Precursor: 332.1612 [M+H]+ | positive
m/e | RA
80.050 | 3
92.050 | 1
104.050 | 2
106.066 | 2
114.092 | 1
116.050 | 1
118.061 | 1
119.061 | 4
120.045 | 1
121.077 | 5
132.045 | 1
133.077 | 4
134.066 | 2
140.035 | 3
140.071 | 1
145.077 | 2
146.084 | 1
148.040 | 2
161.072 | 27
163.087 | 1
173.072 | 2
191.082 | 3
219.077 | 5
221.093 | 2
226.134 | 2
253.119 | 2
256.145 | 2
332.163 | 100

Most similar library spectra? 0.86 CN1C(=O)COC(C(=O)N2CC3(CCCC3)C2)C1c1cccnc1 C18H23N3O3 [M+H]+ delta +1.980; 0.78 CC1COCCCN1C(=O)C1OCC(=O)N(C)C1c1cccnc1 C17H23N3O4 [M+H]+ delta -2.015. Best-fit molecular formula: C17H21N3O4. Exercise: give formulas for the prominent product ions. 219.077 C11H11N2O3+, 161.072 C9H9N2O+, 133.077 C8H9N2+, 121.077 C7H9N2+, 119.061 C7H7N2+. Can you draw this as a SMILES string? CN1C(=O)COC(C(=O)N2CCC3(COC3)C2)C1c1cccnc1. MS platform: Bruker timsTOF Pro 2. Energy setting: 20/40/60 eV combined. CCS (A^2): 186.7.
